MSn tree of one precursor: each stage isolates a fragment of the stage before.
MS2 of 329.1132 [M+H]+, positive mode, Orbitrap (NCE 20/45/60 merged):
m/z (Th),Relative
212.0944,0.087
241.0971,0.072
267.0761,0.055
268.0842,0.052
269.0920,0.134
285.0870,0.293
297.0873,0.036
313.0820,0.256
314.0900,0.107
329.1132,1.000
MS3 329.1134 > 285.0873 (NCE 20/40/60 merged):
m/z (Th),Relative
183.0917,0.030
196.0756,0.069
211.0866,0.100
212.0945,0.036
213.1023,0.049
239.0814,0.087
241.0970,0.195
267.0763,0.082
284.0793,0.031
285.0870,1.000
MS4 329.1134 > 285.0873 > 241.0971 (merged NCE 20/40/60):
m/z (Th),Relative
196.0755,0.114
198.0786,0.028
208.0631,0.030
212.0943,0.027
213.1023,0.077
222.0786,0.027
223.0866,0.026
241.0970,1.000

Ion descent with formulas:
C17H17N2O5+ -(C2H4O)-> C15H13N2O4+ -(CO2)-> C14H13N2O2+
Question: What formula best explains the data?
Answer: C17H16N2O5
Question: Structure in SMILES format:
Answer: COc1cc2nc(O)c3c(C)nc(C)c(C(=O)O)c3c2cc1OC
